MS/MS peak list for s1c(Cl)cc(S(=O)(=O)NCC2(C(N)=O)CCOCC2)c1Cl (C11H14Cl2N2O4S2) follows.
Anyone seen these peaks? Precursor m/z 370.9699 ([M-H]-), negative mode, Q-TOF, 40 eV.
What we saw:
77.967[6] NO2S-
80.981[13] C4HS-
93.976[12]
98.060[6] C5H8NO-
114.942[61] C4ClS-
126.056[26] C6H8NO2-
126.059[4]
128.072[100] C6H10NO2-
128.944[22]
135.029[10]
180.919[26] C4H2ClO2S2-
180.926[6]
192.047[22]
193.912[7]
229.890[36] C4H2Cl2NO2S2-
291.987[48] C10H11ClNO3S2-
Collision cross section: 175.0
